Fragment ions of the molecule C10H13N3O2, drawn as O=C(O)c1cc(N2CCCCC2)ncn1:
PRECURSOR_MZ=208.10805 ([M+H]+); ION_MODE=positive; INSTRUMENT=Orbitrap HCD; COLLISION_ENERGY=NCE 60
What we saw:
ABUNDANT [>30%] | 135.09157
LESS ABUNDANT [5-30%] | 118.06501 108.08064 107.06024 94.06499 91.05405 81.04456 80.04929 79.02887 69.06966 67.02888 55.05408
